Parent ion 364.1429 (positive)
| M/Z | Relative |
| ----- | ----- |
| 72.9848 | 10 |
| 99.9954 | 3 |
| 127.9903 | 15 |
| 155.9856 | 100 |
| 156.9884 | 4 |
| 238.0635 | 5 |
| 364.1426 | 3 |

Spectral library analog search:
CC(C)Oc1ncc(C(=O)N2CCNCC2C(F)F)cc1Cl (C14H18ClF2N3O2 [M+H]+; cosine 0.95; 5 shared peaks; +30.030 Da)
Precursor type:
[M+H]+
Formula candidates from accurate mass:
C18H22ClN3O3 (+1.8 ppm), C16H21N5O3S (-2.4 ppm), C24H17N3O (-4.2 ppm), C16H21ClF3N3O (+8.5 ppm), C14H18ClN9O (+9.2 ppm); 87 CHNOPSFCl formulas within 10 ppm
What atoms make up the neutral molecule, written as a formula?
C18H22ClN3O3
Determine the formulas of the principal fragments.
238.0635 C12H13ClNO2+, 155.9856 C6H3ClNO2+, 127.9903 C5H3ClNO+, 99.9954 C4H3ClN+
Notes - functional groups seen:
amide, pyridine, aryl chloride
Output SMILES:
CCc1onc(C)c1NC(=O)c1cnc(OC2CCCCC2)c(Cl)c1
Structure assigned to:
5-chloro-6-(cyclohexyloxy)-N-(5-ethyl-3-methyl-1,2-oxazol-4-yl)pyridine-3-carboxamide
Which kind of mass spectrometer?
Bruker timsTOF Pro 2
CE:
20/40/60 eV combined
Collision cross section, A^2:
201.2
